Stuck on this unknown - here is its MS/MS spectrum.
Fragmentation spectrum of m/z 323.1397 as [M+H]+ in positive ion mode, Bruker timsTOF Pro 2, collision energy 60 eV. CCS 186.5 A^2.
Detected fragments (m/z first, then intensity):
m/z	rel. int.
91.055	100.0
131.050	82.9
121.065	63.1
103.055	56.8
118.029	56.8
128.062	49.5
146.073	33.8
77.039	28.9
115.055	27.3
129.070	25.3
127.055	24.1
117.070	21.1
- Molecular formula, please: C19H18N2O3
- What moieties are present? amide; methoxy; benzene ring; pyridine; furan
- Propose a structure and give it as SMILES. C(=O)(NC1CC(c2cccc(OC)c2)C1)c1nccc2occc12
- Molecule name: N-[(1r,3r)-3-(3-methoxyphenyl)cyclobutyl]furo[3,2-c]pyridine-4-carboxamide
